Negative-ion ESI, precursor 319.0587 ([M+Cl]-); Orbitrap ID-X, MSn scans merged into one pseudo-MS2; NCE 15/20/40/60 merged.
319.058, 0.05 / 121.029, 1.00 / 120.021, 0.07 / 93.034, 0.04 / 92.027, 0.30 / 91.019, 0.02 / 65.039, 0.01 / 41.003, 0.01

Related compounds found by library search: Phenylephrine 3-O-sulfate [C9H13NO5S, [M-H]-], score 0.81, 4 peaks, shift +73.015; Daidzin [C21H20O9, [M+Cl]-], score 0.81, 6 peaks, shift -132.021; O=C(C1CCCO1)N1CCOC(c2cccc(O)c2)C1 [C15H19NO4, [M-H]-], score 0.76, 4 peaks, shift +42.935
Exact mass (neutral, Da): 284.0896
Formula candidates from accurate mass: C14H15ClF2N2 (+0.4 ppm), C13H16O7 (-1.1 ppm), C9H12F4N4O2 (-1.2 ppm), C11H16ClF3N2O (-3.6 ppm); 17 CHNOPSFCl formulas within 5 ppm
What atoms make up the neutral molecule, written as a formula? C13H16O7
Which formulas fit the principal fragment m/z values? 121.029 C7H5O2-; 120.021 C7H4O2-; 93.034 C6H5O-; 92.027 C6H4O-
In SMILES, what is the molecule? O=Cc1ccc(OC2OC(CO)C(O)C(O)C2O)cc1
Which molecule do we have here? Helicide
